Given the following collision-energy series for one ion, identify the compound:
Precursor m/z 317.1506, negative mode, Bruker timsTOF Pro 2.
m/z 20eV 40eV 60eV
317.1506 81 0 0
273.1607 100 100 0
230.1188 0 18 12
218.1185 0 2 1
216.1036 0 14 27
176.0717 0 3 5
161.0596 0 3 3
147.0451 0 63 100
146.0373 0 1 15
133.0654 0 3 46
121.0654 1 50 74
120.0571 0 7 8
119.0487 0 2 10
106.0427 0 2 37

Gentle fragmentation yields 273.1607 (C16H21N2O2-) as the main ion, while stronger fragmentation makes 147.0451 (C9H7O2-) the main ion.
What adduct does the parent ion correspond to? [M-H]-
State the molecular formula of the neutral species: C17H22N2O4
Canonical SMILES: Cc1ccc(CC(=O)N2CCC(CN3CCOC3=O)C2)cc1O
